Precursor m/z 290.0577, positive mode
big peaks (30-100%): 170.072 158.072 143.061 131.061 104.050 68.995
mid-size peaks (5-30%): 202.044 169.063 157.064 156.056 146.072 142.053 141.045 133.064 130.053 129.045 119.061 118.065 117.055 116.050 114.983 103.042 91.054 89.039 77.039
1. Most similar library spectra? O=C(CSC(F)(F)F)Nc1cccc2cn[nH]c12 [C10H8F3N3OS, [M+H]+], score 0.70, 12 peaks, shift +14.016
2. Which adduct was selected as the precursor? [M+H]+
3. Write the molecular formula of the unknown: C11H10F3N3OS
4. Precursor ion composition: C11H11F3N3OS+
5. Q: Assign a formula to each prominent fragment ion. 202.044 C10H8N3S+, 169.063 C10H7N3+, 130.053 C8H6N2+, 129.045 C8H5N2+, 116.050 C8H6N+, 114.983 C2H2F3S+, 77.039 C6H5+, 68.995 CF3+
6. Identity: N-(4-methyl-1H-indazol-7-yl)-2-[(trifluoromethyl)sulfanyl]acetamide
7. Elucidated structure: Cc1ccc(NC(=O)CSC(F)(F)F)c2[nH]ncc12
8. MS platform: Bruker timsTOF Pro 2
9. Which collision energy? 60 eV
10. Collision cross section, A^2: 158.1
